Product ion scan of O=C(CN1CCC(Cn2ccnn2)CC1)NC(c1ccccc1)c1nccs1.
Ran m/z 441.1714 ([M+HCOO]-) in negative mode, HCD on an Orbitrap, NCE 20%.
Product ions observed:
tall: 395.1662 [C20H23N6OS-] 44.9977. medium: 83.9908 [C3H2NS-].
